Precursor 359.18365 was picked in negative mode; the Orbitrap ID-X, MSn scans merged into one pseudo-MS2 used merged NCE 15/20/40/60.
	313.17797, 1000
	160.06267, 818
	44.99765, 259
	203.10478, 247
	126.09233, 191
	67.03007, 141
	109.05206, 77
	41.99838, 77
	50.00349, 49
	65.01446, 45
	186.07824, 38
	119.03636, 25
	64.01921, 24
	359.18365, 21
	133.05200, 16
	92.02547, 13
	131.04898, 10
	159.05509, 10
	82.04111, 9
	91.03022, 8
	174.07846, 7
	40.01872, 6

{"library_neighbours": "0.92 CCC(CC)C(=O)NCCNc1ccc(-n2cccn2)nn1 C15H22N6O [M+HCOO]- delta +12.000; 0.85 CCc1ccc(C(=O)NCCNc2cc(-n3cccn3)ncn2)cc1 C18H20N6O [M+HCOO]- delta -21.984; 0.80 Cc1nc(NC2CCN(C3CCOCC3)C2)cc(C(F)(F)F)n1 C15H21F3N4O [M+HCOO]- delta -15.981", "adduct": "[M+HCOO]-", "formula": "C16H22N6O", "fragments": "313.17797 C16H21N6O-; 203.10478 C9H11N6-; 160.06267 C7H6N5-", "neutral_losses": "CH2O2 (formic acid from the adduct) to 313.17797", "diagnostic_ions": "41.99838 = cyanate", "groups": "amide; pyrazole", "smiles": "C1CCCCC1C(=O)NCCNc1ccc(-n2cccn2)nn1", "name": "N-(2-((6-(1H-pyrazol-1-yl)pyridazin-3-yl)amino)ethyl)cyclohexanecarboxamide"}
